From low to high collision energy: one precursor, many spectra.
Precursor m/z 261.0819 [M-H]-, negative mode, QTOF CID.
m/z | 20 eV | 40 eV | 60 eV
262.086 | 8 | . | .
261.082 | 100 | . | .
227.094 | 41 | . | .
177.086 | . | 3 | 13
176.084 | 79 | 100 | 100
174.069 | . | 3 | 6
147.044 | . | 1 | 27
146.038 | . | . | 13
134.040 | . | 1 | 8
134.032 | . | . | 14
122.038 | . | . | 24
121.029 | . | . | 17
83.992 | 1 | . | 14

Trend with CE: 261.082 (C12H13N4OS-) dominant early, 176.084 (C9H10N3O-) dominant late.
Q: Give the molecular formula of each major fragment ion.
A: 176.084 C9H10N3O-; 147.044 C7H5N3O-; 121.029 C5H3N3O-; 83.992 C3H2NS-
Q: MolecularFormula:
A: C12H14N4OS
Q: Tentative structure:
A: O=C(Nc1cc(C2CCCC2)[nH]n1)c1cscn1
